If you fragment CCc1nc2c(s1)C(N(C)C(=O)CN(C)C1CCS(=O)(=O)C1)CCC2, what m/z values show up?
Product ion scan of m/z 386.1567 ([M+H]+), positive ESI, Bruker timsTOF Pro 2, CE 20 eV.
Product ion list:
strong (>30%): 166.069
medium (5-30%): 221.096 386.158
weak (<5%): 162.059
CCS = 193.7
